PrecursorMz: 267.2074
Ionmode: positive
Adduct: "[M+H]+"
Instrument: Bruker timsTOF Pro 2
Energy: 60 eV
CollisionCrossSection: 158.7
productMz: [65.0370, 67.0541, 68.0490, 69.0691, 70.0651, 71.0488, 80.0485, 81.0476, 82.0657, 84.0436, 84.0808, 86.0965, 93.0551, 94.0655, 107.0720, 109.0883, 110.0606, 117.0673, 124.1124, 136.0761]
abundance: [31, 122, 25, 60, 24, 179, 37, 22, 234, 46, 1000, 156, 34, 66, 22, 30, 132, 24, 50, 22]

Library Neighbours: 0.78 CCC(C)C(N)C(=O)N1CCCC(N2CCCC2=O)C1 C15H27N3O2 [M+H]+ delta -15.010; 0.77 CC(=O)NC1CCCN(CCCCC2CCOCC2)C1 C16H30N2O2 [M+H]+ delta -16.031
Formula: C15H26N2O2
Fragments: 110.0606 C6H8NO+, 86.0965 C5H12N+, 84.0808 C5H10N+, 82.0657 C5H8N+, 71.0488 C4H7O+
Rdbe: 4
Smiles: CC1CCCN1C1CCN(C(=O)C2(O)CCC2)CC1
Name: 1-[4-(2-methylpyrrolidin-1-yl)piperidine-1-carbonyl]cyclobutan-1-ol
